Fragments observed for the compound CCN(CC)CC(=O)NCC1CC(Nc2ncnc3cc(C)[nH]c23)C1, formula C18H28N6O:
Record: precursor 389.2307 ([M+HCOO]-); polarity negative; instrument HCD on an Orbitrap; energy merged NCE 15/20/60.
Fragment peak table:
41.9981 [6][CNO-] 101.0715 [4][C4H9N2O-] 105.0453 [7][C6H5N2-] 129.1027 [6][C6H13N2O-] 146.0591 [5][C7H6N4-] 147.0669 [45][C7H7N4-] 173.0826 [8][C9H9N4-] 213.1138 [15][C12H13N4-] 343.2251 [100][C18H27N6O-]
